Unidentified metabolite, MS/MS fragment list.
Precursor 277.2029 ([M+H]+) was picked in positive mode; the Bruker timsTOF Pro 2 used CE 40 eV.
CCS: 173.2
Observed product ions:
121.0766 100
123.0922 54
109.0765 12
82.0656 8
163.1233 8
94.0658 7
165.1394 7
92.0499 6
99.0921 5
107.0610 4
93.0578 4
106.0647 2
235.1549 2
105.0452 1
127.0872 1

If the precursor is [M+H]+, then M = 277.2029 - 1.0073 = 276.1956 Da.
A 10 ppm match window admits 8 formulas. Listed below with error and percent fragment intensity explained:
C12H25FN4O2 -1.9 ppm, 8%
C15H24N4O +2.2 ppm, 98%
C13H29N2O2P -3.8 ppm, 8%
C8H21FN10 +7.8 ppm, 48%
C12H28N4OS -10.0 ppm, 6%
Result: C15H24N4O explains the most MS/MS signal at +2.2 ppm, RDBE 6.
Fragment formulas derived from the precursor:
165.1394 C10H17N2+, loss of C5H8N2O
163.1233 C10H15N2+, loss of C5H10N2O
123.0922 C7H11N2+, loss of C8H14N2O
121.0766 C7H9N2+, loss of C8H16N2O
109.0765 C6H9N2+, loss of C9H16N2O
94.0658 C6H8N+, loss of C9H17N3O
82.0656 C5H8N+, loss of C10H17N3O
Note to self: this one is CC1C(=O)NCCN1Cc1ccc(N(C)C(C)C)nc1, C15H24N4O.
